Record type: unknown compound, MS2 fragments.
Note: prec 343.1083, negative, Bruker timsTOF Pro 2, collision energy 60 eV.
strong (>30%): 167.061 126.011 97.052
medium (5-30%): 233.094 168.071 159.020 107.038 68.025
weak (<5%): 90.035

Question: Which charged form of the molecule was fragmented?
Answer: [M-H]-
Question: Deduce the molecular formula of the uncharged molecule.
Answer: C16H17ClN6O
Question: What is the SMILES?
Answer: CC(C)c1c(C(=O)NCc2nnc[nH]2)cnn1-c1ccccc1Cl
